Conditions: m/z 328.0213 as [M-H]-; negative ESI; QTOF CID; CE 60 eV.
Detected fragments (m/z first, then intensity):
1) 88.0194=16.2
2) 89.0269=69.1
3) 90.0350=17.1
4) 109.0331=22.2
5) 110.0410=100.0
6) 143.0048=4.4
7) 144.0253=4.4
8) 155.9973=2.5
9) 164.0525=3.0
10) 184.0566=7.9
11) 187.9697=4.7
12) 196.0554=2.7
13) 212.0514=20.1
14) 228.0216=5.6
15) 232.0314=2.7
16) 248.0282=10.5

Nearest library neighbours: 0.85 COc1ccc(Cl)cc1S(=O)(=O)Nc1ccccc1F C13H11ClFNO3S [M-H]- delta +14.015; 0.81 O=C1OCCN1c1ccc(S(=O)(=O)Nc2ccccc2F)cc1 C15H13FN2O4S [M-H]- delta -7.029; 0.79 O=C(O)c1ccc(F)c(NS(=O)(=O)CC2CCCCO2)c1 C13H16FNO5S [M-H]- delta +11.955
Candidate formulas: C14H13ClFNO3S (-0.9 ppm), C15H8F5NS (-3.6 ppm), C17H6F3NO3 (-4.3 ppm), C17H9ClFNO3 (+9.4 ppm); 95 CHNOPSFCl formulas within 10 ppm
Empirical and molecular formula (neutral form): C14H13ClFNO3S
Total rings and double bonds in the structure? 8
Report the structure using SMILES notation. COc1cc(C)c(Cl)cc1S(=O)(=O)Nc1ccccc1F
Common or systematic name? 5-chloro-N-(2-fluorophenyl)-2-methoxy-4-methylbenzene-1-sulfonamide
